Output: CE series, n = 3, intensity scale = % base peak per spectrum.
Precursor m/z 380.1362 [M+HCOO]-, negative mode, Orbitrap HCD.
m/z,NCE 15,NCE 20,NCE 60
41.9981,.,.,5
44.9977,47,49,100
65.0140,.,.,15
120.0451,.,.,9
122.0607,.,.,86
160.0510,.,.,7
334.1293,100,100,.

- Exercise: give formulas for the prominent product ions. 334.1293 C18H16N5O2-, 122.0607 C7H8NO-
- Suggest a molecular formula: C18H17N5O2
- Proposed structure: Cc1ccc(O)cc1Nc1ccnc(Nc2cccc(C(N)=O)c2)n1
- What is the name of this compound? Lck inhibitor 2
